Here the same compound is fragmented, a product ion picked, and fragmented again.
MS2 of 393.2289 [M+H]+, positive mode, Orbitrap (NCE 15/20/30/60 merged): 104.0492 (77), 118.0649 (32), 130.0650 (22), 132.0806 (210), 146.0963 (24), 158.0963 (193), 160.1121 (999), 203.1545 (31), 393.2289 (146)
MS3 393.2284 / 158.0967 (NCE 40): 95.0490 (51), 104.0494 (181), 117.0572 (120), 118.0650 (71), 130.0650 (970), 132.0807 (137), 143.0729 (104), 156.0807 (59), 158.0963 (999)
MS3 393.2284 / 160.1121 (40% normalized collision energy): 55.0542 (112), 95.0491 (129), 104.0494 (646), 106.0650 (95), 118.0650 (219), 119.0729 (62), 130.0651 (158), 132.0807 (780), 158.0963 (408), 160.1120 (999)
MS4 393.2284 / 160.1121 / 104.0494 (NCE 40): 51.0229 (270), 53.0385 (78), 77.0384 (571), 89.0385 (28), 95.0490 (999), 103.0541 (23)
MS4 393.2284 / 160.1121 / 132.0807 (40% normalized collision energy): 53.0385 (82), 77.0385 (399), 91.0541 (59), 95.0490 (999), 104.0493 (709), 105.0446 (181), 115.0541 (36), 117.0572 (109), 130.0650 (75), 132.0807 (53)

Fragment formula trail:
C23H29N4O2+, minus C12H17N3O2 gives C11H12N+
C23H29N4O2+, minus C12H15N3O2 gives C11H14N+, minus C4H8 gives C7H6N+
C23H29N4O2+, minus C12H15N3O2 gives C11H14N+, minus C2H4 gives C9H10N+
Formula	C23H28N4O2
Smiles	CCn1c(CN(C)C2CCCN(c3ccccc3)C2)nc2cc(C(=O)O)ccc21
